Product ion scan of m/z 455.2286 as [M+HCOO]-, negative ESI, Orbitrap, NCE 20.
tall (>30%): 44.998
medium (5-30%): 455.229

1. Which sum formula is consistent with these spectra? C22H34O7
2. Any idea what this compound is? Rhodojaponin II
3. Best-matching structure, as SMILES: CC(=O)OC1CC23CC(C)(O)C(CCC2C(C)(O)C2C4OC4C(C)(C)C12O)C3O
4. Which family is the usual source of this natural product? Ericaceae
